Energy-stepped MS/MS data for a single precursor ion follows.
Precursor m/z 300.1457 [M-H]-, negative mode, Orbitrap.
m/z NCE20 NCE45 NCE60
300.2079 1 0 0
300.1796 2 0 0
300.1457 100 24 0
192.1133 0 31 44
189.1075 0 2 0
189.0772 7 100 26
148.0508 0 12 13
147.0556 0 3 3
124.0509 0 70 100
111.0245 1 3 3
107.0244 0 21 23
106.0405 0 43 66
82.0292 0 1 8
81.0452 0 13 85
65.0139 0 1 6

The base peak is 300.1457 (C15H18N5O2-) when the collision energy is low and 124.0509 (C5H6N3O-) when it is high.
Question: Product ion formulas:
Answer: 192.1133 C10H14N3O-, 189.0772 C9H9N4O-, 148.0508 C7H6N3O-, 124.0509 C5H6N3O-, 107.0244 C5H3N2O-, 106.0405 C5H4N3-, 81.0452 C4H5N2-
Question: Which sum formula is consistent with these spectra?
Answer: C15H19N5O2
Question: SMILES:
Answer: c1c(C)[nH]c(-n2ncc(C(=O)NC3CCCC3)c2C)nc1=O
